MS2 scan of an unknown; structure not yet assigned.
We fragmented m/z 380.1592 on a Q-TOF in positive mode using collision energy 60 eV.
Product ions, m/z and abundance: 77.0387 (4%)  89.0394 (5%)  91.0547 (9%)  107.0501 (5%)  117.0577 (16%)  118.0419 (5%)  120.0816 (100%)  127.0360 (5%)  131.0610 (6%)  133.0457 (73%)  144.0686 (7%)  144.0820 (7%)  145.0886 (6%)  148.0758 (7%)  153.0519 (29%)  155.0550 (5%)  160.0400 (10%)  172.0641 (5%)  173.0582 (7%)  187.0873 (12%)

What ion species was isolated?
[M+H]+
Suggest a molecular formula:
C19H20F3N3O2
Output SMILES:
CNC(=O)c1ccc(CNC(=O)NC(C)c2ccc(C(F)(F)F)cc2)cc1
